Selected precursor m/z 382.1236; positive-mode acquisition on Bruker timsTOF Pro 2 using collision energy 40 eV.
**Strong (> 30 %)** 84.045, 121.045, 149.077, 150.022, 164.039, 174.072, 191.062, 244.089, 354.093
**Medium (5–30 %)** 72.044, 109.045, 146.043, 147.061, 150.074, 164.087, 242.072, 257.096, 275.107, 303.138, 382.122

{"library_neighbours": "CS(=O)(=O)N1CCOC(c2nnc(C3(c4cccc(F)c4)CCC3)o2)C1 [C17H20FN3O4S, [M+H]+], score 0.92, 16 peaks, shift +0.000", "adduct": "[M+H]+", "candidate_formulas": "C17H20FN3O4S (+1.2 ppm), C9H19ClF3N7O4 (+6.3 ppm), C14H21ClF5NO3 (+8.7 ppm); 126 CHNOPSFCl formulas within 10 ppm", "formula": "C17H20FN3O4S", "precursor_ion": "C17H21FN3O4S+", "fragments": "354.093 C15H17FN3O4S+, 150.022 C4H8NO3S+, 149.077 C10H10F+, 121.045 C8H6F+, 84.045 C4H6NO+", "neutral_losses": "C2H4 (ethylene) to 354.093", "smiles": "n1nc(C2CN(S(C)(=O)=O)CCO2)oc1C1(c2ccc(F)cc2)CCC1"}
